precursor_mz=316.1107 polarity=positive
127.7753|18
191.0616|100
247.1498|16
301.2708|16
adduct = [M+H]+
candidate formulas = C16H17N3O2S (-2.3 ppm), C9H22N3O5PS (+5.2 ppm), C13H18FN3O3S (-5.9 ppm), C11H12F3N7O (-6.7 ppm), C13H15F6NO (-7.5 ppm); 48 CHNOPSFCl formulas within 10 ppm
formula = C16H17N3O2S
smiles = CCCc1nnc(NC(=O)Cc2coc3ccc(C)cc23)s1
instrument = Bruker timsTOF Pro 2
collision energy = 40 eV
ccs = 166.3
